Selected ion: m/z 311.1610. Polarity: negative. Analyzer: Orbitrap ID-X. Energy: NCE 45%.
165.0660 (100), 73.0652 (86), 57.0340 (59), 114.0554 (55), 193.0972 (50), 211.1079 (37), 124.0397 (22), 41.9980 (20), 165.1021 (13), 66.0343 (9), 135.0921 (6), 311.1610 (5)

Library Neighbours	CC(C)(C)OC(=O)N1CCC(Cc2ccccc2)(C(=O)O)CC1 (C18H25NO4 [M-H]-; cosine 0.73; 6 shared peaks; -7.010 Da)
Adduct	[M-H]-
Candidate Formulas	C15H24N2O5 (-0.8 ppm), C10H25ClN6O3 (+2.0 ppm), C15H27ClF2O2 (+4.8 ppm); 13 CHNOPSFCl formulas within 5 ppm
Formula	C15H24N2O5
Name	Boc-Pro-Pro-OH
Smiles	CC(C)(C)OC(=O)N1CCCC1C(=O)N1CCCC1C(=O)O
